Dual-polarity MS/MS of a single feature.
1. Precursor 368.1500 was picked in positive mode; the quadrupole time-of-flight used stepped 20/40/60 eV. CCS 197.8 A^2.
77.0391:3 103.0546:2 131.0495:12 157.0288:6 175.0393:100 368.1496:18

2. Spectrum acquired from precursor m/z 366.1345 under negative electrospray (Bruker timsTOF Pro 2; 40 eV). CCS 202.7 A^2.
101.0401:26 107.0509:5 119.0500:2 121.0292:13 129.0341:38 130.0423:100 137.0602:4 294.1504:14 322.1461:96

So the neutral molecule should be 367.1427 from 368.1500 as [M+H]+; 367.1418 from 366.1345 as [M-H]-.
{"formula": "C21H21NO5", "fragments": "from the [M+H]+ precursor, 175.0393 C10H7O3+, 157.0288 C10H5O2+, 131.0495 C9H7O+, 77.0391 C6H5+", "name": "5-{[2-(3-methoxyphenyl)morpholin-4-yl]methyl}-1-benzofuran-2-carboxylic acid", "smiles": "COc1cccc(C2CN(Cc3ccc4oc(C(=O)O)cc4c3)CCO2)c1"}
